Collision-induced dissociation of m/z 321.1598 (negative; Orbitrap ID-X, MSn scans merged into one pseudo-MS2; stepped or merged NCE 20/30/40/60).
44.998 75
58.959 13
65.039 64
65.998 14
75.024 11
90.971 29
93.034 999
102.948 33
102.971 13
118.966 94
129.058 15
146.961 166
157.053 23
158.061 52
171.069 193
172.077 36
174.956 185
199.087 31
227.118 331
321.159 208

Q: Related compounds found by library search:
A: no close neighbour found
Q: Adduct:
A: [M-H]-
Q: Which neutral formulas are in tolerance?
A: C15H22F4N2O (+0.8 ppm), C13H19FN8O (+1.5 ppm), C20H22N2O2 (-3.3 ppm), C18H21F3N2 (+4.3 ppm); 14 CHNOPSFCl formulas within 5 ppm
Q: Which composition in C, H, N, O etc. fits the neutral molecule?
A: C20H22N2O2
Q: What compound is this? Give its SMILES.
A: c1c(C)ccc2[nH]c(CNCCCOc3ccccc3)cc(=O)c12
